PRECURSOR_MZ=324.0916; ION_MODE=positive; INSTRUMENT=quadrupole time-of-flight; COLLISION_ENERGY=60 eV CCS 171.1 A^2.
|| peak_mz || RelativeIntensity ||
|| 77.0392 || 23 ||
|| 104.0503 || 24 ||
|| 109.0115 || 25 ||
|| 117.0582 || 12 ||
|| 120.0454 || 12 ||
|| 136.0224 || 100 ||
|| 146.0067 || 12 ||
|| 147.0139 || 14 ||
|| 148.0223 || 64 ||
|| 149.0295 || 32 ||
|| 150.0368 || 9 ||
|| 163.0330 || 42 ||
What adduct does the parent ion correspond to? [M+H]+. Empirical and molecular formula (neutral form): C16H13N5OS. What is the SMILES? O=C(Cn1nnc2ccccc21)NCc1nc2ccccc2s1.
